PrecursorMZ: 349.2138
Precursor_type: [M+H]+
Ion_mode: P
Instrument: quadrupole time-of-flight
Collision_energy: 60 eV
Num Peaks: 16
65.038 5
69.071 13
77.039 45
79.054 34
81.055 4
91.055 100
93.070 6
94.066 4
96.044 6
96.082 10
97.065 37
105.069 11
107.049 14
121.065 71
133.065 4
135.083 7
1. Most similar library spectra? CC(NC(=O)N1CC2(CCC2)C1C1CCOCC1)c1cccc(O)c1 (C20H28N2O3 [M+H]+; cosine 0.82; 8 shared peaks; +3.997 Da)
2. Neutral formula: C19H28N2O4
3. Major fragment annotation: 121.065 C8H9O+, 97.065 C6H9O+, 91.055 C7H7+, 79.054 C6H7+, 77.039 C6H5+
4. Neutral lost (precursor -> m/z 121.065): C11H20N2O3
5. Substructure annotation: amide, benzene ring
6. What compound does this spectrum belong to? 4-({2-[2-(butan-2-yl)phenoxy]acetamido}methyl)oxane-4-carboxamide
7. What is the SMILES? CCC(C)c1ccccc1OCC(=O)NCC1(C(N)=O)CCOCC1
